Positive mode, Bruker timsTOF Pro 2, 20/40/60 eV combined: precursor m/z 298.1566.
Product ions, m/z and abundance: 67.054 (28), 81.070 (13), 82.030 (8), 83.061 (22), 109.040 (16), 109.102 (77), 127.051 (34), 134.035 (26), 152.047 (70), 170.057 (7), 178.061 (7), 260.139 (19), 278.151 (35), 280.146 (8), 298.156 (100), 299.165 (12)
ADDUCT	[M+H]+
NEUTRAL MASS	297.1489
PRECURSOR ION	C14H21FN3O3+
FRAGMENTS	278.151 C14H20N3O3+; 109.102 C8H13+; 67.054 C5H7+
NEUTRAL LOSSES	FH (hydrogen fluoride) to 278.151
FORMULA	C14H20FN3O3
RDBE	6
GROUPS	carboxylic acid, amide, pyrazole
SMILES	CC(NC(=O)c1c(C(=O)O)cnn1C)C1CCC(F)CC1
